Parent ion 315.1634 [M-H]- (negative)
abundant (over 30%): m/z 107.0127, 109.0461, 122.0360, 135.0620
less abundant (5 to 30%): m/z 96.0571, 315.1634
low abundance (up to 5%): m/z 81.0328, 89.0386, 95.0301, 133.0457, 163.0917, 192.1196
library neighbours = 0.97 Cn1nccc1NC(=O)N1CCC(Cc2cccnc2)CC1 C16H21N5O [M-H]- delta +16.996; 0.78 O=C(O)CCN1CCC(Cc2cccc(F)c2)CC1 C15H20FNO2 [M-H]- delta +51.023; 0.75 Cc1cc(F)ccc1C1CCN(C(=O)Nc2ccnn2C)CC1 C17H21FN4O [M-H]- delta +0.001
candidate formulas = C16H28O4S (-0.5 ppm), C17H21FN4O (+2.3 ppm), C17H29FS2 (+3.8 ppm), C14H27F3O2S (+7.2 ppm), C8H25ClN8O3 (-9.9 ppm); 25 CHNOPSFCl formulas within 10 ppm
formula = C17H21FN4O
fragments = 135.0620 C9H8F-, 122.0360 C5H4N3O-, 109.0461 C7H6F-
smiles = Cn1nccc1NC(=O)N1CCC(Cc2cccc(F)c2)CC1
instrument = Bruker timsTOF Pro 2
collision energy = 40 eV
ccs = 184.7
